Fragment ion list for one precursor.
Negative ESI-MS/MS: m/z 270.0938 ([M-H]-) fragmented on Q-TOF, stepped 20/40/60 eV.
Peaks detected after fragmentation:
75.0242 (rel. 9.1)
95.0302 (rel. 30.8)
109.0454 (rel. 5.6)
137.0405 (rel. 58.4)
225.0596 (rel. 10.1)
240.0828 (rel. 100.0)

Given [M-H]-, one obtains M = 270.0938 + 1.0073 = 271.1011 Da.
Formula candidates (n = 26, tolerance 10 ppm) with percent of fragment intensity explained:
C16H14FNO2 +0.8 ppm, 100%
C6H12F3N7O2 +2.3 ppm, 96%
C13H15F2NO3 -3.4 ppm, 100%
C8H21N3O3S2 -5.0 ppm, 96%
C9H11F2N7O +6.5 ppm, 100%
Coverage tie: C16H14FNO2 and C13H15F2NO3. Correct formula C16H14FNO2, mass error +0.8 ppm, RDBE 10.
Proposed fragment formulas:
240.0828 C15H11FNO-, loss of formaldehyde (CH2O)
225.0596 C14H8FNO-, loss of C2H5O
95.0302 C6H4F-, loss of C10H9NO2
75.0242 C6H3-, loss of C10H10FNO2
The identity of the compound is O=C(NC1(c2ccccc2)COC1)c1cccc(F)c1, formula C16H14FNO2.
